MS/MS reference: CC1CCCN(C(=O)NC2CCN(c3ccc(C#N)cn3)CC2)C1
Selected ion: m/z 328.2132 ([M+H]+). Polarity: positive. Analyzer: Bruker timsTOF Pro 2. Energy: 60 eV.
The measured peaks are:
- 132.056;100 "C7H6N3+"
- 103.029;53 "C6H3N2+"
- 158.072;51 "C9H8N3+"
- 100.112;33 "C6H14N+"
- 83.086;15 "C6H11+"
- 84.081;15 "C5H10N+"
- 98.097;14 "C6H12N+"
- 130.041;9 "C7H4N3+"
- 126.092;9 "C7H12NO+"
- 144.056;9 "C8H6N3+"
- 186.104;8 "C11H12N3+"
- 105.045;8 "C6H5N2+"
- 184.089;6 "C11H10N3+"
- 131.061;4 "C8H7N2+"
- 157.063;4
- 141.045;4 "C9H5N2+"
CCS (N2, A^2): 185.8
